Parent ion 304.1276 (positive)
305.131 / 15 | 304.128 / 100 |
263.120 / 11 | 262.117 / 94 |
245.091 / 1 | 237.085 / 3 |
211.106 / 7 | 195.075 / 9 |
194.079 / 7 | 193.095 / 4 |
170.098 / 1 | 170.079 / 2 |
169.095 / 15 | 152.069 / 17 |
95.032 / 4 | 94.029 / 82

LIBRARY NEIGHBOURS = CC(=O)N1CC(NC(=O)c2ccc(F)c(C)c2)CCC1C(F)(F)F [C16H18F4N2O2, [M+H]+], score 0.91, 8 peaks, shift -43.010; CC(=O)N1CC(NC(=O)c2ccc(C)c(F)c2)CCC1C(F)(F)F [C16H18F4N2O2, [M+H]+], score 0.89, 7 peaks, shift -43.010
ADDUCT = [M+H]+
CANDIDATE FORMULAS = C11H21F3NO3P (-2.6 ppm), C13H16F3N3O2 (+2.8 ppm), C8H23ClN5O3P (-7.9 ppm); 32 CHNOPSFCl formulas within 10 ppm
FORMULA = C13H16F3N3O2
FRAGMENTS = 262.117 C11H15F3N3O+; 195.075 C7H10F3N2O+; 169.095 C6H12F3N2+; 152.069 C6H9F3N+; 94.029 C5H4NO+
NEUTRAL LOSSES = C2H2O (ketene) to 262.117
SMILES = CC(=O)N1CC(NC(=O)c2ccc[nH]2)CCC1C(F)(F)F
INSTRUMENT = Bruker timsTOF Pro 2
COLLISION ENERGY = 20 eV
CCS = 161.1
